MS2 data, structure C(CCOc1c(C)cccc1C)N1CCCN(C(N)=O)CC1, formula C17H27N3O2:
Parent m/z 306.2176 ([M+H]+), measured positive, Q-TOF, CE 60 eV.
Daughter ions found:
[Masse 68.049 Int. 0.16 | Masse 70.065 Int. 0.52 | Masse 72.081 Int. 0.18 | Masse 82.065 Int. 0.19 | Masse 84.081 Int. 1.00 | Masse 86.096 Int. 0.20 | Masse 91.054 Int. 0.16 | Masse 98.096 Int. 0.23 | Masse 105.070 Int. 0.56 | Masse 113.071 Int. 0.27 | Masse 113.107 Int. 0.33 | Masse 135.080 Int. 0.21]
